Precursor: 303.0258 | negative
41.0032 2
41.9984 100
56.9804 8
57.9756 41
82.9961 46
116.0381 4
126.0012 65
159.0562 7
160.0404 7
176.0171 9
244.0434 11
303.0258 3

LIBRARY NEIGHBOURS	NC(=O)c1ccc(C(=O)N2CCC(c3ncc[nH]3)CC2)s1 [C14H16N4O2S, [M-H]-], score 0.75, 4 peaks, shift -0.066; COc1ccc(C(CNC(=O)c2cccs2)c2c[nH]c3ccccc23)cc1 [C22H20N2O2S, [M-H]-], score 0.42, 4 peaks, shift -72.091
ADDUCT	[M-H]-
NEUTRAL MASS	304.0340
FORMULA	C14H12N2O2S2
SMILES	CC(=O)c1cccc(NC(=S)NC(=O)c2cccs2)c1
INSTRUMENT	Orbitrap ID-X, MSn scans merged into one pseudo-MS2
COLLISION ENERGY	NCE 15/20/40/60 merged
